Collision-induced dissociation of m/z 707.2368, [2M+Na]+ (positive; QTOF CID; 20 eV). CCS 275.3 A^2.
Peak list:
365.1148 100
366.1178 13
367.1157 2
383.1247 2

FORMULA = C15H22N2O5S
PRECURSOR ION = C30H44N4NaO10S2+
RDBE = 6
